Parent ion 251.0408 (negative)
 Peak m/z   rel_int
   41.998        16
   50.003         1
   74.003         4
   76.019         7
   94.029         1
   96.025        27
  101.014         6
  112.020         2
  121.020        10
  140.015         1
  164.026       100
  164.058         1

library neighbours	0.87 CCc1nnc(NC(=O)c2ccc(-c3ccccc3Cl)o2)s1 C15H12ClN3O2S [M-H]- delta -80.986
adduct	[M-H]-
formula	C10H9FN4OS
precursor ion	C10H8FN4OS-
fragments	121.020 C6H2FN2-, 101.014 C6HN2-, 96.025 C5H3FN-, 76.019 C5H2N-, 41.998 CNO-
groups	amide; pyridine; aryl fluoride
smiles	CCc1nnc(NC(=O)c2ccc(F)nc2)s1
instrument	Orbitrap ID-X
collision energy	60% (normalized)
